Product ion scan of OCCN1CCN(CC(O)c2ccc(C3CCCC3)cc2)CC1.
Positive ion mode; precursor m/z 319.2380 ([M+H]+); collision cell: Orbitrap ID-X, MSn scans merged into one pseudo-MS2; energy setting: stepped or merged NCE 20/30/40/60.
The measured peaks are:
[69.0697, 13] | [97.0759, 14] | [100.0755, 23] | [105.0697, 15] | [173.1325, 26] | [228.1747, 17] | [301.2274, 100] | [319.2378, 38]
